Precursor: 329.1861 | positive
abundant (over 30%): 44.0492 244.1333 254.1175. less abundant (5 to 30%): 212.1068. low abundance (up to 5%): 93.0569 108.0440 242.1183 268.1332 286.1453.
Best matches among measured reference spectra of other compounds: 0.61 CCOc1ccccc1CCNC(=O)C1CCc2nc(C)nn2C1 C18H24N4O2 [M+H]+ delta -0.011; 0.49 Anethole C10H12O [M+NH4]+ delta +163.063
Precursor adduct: [M+H]+
Candidate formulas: C10H26FN6O3P (+0.1 ppm), C19H24N2O3 (+0.4 ppm), C14H27F3N2OS (-2.4 ppm), C15H28F3O2P (+2.8 ppm), C16H25FN2O4 (-3.1 ppm); 18 CHNOPSFCl formulas within 5 ppm
Provide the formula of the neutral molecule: C19H24N2O3
SMILES: COCCc1ccc(Oc2ccc(NC(=O)CC(C)N)cc2)cc1
Which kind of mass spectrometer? Orbitrap ID-X
CE: NCE 30
